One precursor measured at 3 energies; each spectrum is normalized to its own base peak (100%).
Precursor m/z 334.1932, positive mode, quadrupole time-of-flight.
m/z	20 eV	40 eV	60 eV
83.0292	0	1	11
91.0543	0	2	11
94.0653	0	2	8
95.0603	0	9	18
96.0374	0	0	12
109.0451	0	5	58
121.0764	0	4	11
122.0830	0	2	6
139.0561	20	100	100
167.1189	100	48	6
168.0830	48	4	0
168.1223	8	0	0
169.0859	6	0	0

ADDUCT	[M+H]+
FRAGMENTS	168.0830 C9H11FNO+; 139.0561 C8H8FO+; 121.0764 C7H9N2+; 109.0451 C7H6F+; 96.0374 C6H5F+; 95.0603 C5H7N2+; 91.0543 C7H7+; 83.0292 C5H4F+
FORMULA	C18H24FN3O2
NAME	[(2-fluoro-5-methoxyphenyl)methyl]({[(2R,3S)-2-(1-methyl-1H-pyrazol-4-yl)oxan-3-yl]methyl})amine
SMILES	c1(C2OCCCC2CNCc2cc(OC)ccc2F)cnn(C)c1
